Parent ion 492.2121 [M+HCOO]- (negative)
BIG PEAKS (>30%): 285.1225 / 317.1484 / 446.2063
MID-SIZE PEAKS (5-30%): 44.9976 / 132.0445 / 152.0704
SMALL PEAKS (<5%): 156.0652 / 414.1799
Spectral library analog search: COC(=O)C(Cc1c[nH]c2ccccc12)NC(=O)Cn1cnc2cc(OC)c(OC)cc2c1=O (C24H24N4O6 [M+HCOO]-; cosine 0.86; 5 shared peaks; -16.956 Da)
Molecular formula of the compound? C26H29N3O4
Which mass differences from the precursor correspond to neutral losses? CH2O2 (formic acid from the adduct) to 446.2063
Predicted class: Organic acids and derivatives / Carboxylic acids and derivatives
Tentative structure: C1c2ccccc2C(=O)N1C(CC(C)C)C(=O)NC(Cc1c[nH]c2ccccc12)C(=O)OC
Q: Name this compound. EiM08-03966
Instrument: Orbitrap ID-X
CE: NCE 20%
